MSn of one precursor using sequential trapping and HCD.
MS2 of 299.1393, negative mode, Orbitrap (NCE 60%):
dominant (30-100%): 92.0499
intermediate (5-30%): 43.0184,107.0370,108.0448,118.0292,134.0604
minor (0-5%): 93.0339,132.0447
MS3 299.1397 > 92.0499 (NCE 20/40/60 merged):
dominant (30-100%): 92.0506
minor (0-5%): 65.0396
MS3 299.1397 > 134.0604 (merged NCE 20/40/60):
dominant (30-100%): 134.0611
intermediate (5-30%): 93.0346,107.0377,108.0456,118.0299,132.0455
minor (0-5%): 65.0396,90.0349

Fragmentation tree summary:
C17H19N2O3- -(C11H13NO3)-> C6H6N-
C17H19N2O3- -(C9H11NO2)-> C8H8NO-
adduct: [M-H]-
formula: C17H20N2O3
smiles: CCOCCOc1ccccc1NC(=O)Nc1ccccc1
